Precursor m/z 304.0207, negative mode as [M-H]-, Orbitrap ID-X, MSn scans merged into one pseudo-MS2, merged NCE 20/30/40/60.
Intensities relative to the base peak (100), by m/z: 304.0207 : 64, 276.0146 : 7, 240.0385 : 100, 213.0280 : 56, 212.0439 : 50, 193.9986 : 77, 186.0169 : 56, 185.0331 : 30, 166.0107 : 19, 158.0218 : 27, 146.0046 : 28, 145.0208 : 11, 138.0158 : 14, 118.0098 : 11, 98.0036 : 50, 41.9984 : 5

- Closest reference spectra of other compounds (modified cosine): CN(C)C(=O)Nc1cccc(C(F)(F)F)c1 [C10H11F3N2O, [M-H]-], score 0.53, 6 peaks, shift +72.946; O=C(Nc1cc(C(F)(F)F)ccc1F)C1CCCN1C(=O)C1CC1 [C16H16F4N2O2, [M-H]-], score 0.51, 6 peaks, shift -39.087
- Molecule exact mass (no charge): 305.0291
- Formula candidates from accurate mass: C8H12ClN7S2 (-1.4 ppm), C13H5F6NO (+1.5 ppm), C10H7ClF3N5O (-3.8 ppm), C12H10ClF2NO4 (+4.4 ppm); 30 CHNOPSFCl formulas within 5 ppm
- Which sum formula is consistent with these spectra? C10H7ClF3N5O
- Interpreted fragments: 193.9986 C7H4ClF3N-, 186.0169 C8H3F3NO-, 166.0107 C8H2F2NO-, 158.0218 C7H3F3N-, 138.0158 C7H2F2N-
- Canonical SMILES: N(C(=O)Cn1cnnn1)c1cc(C(F)(F)F)ccc1Cl
- What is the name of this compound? N-[2-chloro-5-(trifluoromethyl)phenyl]-2-(1H-tetraazol-1-yl)acetamide
